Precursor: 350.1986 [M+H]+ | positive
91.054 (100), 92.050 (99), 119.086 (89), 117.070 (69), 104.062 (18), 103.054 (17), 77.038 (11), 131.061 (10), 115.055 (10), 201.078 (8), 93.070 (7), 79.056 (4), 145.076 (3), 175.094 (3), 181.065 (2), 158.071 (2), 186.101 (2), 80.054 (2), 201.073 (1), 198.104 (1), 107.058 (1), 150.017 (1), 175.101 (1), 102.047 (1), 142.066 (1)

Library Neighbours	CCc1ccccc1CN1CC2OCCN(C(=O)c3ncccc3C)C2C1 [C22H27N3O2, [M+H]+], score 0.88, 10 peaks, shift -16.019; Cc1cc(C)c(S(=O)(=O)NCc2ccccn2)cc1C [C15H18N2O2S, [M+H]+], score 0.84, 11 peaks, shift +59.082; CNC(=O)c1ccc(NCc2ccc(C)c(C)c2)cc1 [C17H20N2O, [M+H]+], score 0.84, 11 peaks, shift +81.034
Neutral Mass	349.1903
Candidate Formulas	C17H24FN5O2 (-0.2 ppm), C20H23N5O (+3.0 ppm), C11H26F3N5O4 (-6.8 ppm), C19H27NO5 (+6.9 ppm); 28 CHNOPSFCl formulas within 10 ppm
Formula	C20H23N5O
Precursor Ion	C20H24N5O+
Fragments	119.086 C9H11+, 117.070 C9H9+, 115.055 C9H7+, 104.062 C8H8+, 103.054 C8H7+, 92.050 C6H6N+, 91.054 C7H7+, 77.038 C6H5+
Diagnostic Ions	91.054 = benzyl/tropylium; 77.038 = phenyl
Smiles	Cc1ccc(C(C)N(C)C(=O)Nc2ccn(Cc3ccccn3)n2)cc1
Name	1-methyl-1-[1-(4-methylphenyl)ethyl]-3-{1-[(pyridin-2-yl)methyl]-1H-pyrazol-3-yl}urea
Instrument	Bruker timsTOF Pro 2
Collision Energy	60 eV
Ccs	184.5
